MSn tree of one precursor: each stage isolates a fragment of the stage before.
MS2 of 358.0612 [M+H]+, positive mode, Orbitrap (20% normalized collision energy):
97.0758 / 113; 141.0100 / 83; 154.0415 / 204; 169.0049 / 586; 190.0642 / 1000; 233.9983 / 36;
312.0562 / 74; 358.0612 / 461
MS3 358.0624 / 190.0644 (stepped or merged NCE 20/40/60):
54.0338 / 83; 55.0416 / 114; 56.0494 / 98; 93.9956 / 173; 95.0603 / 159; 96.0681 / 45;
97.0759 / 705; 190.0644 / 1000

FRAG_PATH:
C14H17ClN3O4S+, minus C8H5ClO2 gives C6H12N3O2S+
Question: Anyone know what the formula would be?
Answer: C14H16ClN3O4S
Question: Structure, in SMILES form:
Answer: Cc1cnn(C)c1S(=O)(=O)N(C)C(C(=O)O)c1ccccc1Cl
